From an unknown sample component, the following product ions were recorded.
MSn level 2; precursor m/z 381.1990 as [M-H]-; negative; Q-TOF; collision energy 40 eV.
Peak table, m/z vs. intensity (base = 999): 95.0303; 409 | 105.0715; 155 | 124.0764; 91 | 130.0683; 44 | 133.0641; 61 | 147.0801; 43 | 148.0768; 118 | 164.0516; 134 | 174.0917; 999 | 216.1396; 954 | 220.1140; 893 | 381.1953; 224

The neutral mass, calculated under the [M-H]- assumption, is 381.1990 + 1.0073 = 382.2063 Da.
Accurate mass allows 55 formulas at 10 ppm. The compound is C23H27FN2O2 (+1.6 ppm, 11 rings plus double bonds).
Going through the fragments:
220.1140 C13H15FNO-, loss of C10H11NO
216.1396 C14H18NO-, loss of C9H8FNO
174.0917 C11H12NO-, loss of C12H14FNO
164.0516 C9H7FNO-, loss of C14H19NO
148.0768 C9H10NO-, loss of C14H16FNO
105.0715 C8H9-, loss of C15H17FN2O2
95.0303 C6H4F-, loss of C17H22N2O2
Fragment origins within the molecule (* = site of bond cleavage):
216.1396 *C1CCCN(C(=O)c2cc(C)cc(C)c2)C1
164.0516 *C(=O)NC(C)c1cccc(F)c1
105.0715 *c1cc(C)cc(C)c1
95.0303 *c1cccc(F)c1
Best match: Cc1cc(C)cc(C(=O)N2CCCC(C(=O)NC(C)c3cccc(F)c3)C2)c1 [C23H27FN2O2]
